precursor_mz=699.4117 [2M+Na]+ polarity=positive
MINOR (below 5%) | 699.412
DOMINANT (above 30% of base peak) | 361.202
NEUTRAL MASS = 338.2107
FORMULA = C20H26N4O
RDBE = 10
INSTRUMENT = Bruker timsTOF Pro 2
COLLISION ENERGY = stepped 20/40/60 eV
CCS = 282.8
